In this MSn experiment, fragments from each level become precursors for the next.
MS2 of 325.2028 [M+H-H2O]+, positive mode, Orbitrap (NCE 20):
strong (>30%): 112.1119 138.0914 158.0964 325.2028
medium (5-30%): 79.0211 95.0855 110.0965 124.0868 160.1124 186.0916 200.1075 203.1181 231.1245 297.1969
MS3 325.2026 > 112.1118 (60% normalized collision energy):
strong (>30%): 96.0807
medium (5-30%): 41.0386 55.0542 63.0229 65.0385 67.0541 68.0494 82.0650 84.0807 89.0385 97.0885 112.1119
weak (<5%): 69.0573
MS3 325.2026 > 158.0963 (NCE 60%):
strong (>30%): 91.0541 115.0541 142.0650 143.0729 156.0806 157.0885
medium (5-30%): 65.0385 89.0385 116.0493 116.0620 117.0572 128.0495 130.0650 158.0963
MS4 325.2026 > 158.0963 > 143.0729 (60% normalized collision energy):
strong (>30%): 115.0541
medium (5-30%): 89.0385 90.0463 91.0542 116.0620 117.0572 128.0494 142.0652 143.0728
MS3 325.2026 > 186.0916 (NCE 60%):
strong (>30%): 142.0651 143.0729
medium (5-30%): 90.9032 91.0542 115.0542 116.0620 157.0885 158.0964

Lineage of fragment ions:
C19H25N4O+ -(C12H11N3O)-> C7H14N+
FORMULA: C19H26N4O2
SMILES: Cc1ccc(-n2nnc(CC(=O)N3CCCC3C(C)(C)O)c2C)cc1
